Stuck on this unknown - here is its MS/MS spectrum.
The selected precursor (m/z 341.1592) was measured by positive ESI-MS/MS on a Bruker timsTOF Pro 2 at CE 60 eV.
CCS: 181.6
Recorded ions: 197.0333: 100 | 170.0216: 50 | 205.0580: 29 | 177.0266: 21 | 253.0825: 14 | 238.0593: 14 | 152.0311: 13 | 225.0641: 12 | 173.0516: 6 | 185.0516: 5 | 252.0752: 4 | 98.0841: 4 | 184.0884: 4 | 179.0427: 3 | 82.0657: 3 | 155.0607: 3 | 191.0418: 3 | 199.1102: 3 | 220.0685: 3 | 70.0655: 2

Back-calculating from [M+H]+, 341.1592 - 1.0073 yields a neutral mass of 340.1519 Da.
Formula: C16H19F3N4O, +2.4 ppm, RDBE 8 (one of 49 candidates at 10 ppm).
Proposed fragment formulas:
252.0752 C12H9F3N3+, loss of C4H11NO
238.0593 C11H7F3N3+, loss of C5H13NO
225.0641 C11H8F3N2+, loss of C5H12N2O
197.0333 C9H4F3N2+, loss of C7H16N2O
170.0216 C8H3F3N+, loss of C8H17N3O
152.0311 C8H4F2N+, loss of C8H16FN3O
98.0841 C5H10N2+, loss of C11H10F3N2O
Parts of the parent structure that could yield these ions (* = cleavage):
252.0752 *N1CCN(c2ccc(C(F)(F)F)c(C#N)c2)CC1
170.0216 *c1ccc(C(F)(F)F)c(C#N)c1
98.0841 *CN1CCN(*)CC1
This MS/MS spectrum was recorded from CCNC(=O)CN1CCN(c2ccc(C(F)(F)F)c(C#N)c2)CC1, which has the formula C16H19F3N4O.
